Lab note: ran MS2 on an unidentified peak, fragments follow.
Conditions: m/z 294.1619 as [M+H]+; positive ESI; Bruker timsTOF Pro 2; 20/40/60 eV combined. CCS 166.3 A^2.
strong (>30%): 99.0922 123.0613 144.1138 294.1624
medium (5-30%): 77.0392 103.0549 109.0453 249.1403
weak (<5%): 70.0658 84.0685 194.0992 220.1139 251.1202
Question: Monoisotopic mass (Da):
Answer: 293.1540
Question: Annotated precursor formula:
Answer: C15H21FN3O2+
Question: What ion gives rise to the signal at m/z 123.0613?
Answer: C8H8F+
Question: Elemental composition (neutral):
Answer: C15H20FN3O2
Question: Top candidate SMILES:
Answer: NC(=O)CN1CCN(C(=O)CCc2ccccc2F)CC1
